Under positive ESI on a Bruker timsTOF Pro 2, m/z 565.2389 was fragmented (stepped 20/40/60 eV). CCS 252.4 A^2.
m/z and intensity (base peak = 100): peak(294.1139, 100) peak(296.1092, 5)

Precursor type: [2M+Na]+
Formula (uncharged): C13H21NO3S
Main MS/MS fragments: 294.1139 C13H21NNaO3S+
Total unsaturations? 4
